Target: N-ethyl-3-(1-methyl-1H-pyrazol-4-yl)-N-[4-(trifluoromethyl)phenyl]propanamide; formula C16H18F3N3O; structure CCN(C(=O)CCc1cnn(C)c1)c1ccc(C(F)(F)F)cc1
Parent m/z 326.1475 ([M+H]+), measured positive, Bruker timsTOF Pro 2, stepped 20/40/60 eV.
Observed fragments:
mz,intensity
95.061,100
326.148,64
170.078,23
164.119,5
306.142,5
142.047,4
137.071,4
190.084,3
109.077,3
CCS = 183.4
